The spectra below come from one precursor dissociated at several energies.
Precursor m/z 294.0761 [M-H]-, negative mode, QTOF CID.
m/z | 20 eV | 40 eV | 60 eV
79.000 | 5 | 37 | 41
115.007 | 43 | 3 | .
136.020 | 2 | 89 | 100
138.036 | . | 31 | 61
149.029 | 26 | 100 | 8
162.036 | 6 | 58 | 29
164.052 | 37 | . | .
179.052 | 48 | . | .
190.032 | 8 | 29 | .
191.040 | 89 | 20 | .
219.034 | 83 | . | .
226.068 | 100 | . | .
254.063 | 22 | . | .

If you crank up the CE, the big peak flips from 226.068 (C11H10F2NO2-) to 136.020 (C7H3FNO-).
Determine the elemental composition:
C12H13F4NO3
2D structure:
Fc1cc(CNC(=O)COCC(F)(F)F)ccc1OC
